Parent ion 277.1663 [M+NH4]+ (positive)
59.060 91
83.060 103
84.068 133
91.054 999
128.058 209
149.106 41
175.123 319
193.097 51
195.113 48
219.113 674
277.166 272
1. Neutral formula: C14H17N3O2
2. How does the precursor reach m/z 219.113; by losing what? C2H6N2
3. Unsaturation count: 8
4. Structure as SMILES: N#CCC1CNCCN1C(=O)OCc1ccccc1
5. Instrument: Orbitrap ID-X
6. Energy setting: stepped or merged NCE 20/30/60
